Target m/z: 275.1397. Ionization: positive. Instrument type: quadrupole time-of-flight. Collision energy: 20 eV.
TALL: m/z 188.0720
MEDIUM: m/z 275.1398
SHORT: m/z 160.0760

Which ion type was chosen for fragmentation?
[M+H]+
Which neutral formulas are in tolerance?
C15H18N2O3 (+2.5 ppm), C13H23O4P (-3.5 ppm), C9H20F2N2O5 (-5.9 ppm), C9H19N6O2P (+6.2 ppm), C15H18F4 (-7.4 ppm); 19 CHNOPSFCl formulas within 10 ppm
Provide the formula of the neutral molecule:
C15H18N2O3
Major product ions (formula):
188.0720 C11H10NO2+
So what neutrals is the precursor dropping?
C4H9NO (morpholine) to 188.0720
Unsaturation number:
8
Which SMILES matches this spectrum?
O=C(c1cccc(N2CCCC2=O)c1)N1CCOCC1
